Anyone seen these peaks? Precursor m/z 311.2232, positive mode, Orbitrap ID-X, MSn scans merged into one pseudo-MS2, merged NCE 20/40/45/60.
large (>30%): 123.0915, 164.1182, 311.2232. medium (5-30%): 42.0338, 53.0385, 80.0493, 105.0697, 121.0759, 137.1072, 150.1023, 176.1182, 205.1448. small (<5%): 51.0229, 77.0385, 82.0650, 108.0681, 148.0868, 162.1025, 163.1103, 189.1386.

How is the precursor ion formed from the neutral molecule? [M+H]+. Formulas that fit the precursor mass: C19H26N4 (+0.6 ppm), C9H24F2N10 (+1.9 ppm), C16H27FN4O (-3.1 ppm), C18H30O4 (+4.9 ppm); 6 CHNOPSFCl formulas within 5 ppm. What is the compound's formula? C19H26N4. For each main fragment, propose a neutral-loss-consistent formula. 205.1448 C11H17N4+, 164.1182 C9H14N3+, 150.1023 C8H12N3+, 123.0915 C7H11N2+, 105.0697 C8H9+, 80.0493 C5H6N+, 53.0385 C4H5+, 42.0338 C2H4N+. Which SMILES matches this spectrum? Cc1nc(C)c(C)c(N2CCN(CCc3ccccc3)CC2)n1.
